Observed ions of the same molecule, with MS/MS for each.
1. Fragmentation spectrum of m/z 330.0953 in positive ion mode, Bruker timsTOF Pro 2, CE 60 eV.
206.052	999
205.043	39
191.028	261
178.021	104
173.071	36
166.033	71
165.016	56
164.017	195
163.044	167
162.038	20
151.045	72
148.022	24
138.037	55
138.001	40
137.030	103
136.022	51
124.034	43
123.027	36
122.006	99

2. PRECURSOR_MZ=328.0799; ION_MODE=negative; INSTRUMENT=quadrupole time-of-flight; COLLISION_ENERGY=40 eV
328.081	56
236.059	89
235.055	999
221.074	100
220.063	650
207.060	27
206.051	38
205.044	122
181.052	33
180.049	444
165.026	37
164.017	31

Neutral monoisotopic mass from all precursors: 329.0880 from 330.0953 as [M+H]+; 329.0872 from 328.0799 as [M-H]-.
Formula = C13H19N3O3S2
Fragments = from the [M-H]- precursor, 221.074 C11H13N2OS-, 205.044 C10H9N2OS-
Smiles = CN(C)S(=O)(=O)Cc1nc2sc(C(C)(C)C)cc2c(=O)[nH]1
Name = 1-{6-tert-butyl-4-oxo-3H,4H-thieno[2,3-d]pyrimidin-2-yl}-N,N-dimethylmethanesulfonamide
